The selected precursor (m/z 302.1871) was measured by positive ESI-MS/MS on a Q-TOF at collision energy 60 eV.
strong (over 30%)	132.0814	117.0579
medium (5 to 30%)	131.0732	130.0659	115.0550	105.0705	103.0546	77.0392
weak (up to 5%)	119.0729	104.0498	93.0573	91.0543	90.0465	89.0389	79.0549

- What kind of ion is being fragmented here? [M+H]+
- Molecular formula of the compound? C17H23N3O2
- Best-matching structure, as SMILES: CC(=O)N1CCN(C(=O)CN2CCc3ccccc32)C(C)C1
